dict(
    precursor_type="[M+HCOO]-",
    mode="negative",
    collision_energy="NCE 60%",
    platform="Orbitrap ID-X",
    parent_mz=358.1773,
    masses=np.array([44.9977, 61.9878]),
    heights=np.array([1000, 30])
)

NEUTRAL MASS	313.1790
FORMULA	C18H23N3O2
SMILES	Cn1cc(C(=O)N2CC(CO)c3ccccc32)c(C(C)(C)C)n1
